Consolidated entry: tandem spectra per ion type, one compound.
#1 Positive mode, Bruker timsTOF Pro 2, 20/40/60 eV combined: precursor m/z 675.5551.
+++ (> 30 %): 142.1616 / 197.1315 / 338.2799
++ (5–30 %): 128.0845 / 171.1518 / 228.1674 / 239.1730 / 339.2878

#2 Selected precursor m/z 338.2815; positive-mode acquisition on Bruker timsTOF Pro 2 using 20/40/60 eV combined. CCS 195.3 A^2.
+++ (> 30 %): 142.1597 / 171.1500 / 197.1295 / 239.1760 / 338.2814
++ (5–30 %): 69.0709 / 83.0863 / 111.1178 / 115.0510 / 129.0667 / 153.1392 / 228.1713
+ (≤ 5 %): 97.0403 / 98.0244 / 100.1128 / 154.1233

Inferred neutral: 337.2739 from 675.5551 as [2M+H]+, 337.2742 from 338.2815 as [M+H]+
1. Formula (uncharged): C19H35N3O2
2. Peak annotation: from the [2M+H]+ precursor, 338.2799 C19H36N3O2+
3. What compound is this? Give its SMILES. CN(C(=O)NCCC(=O)NC1CCCCC1)C1CCCCCCC1
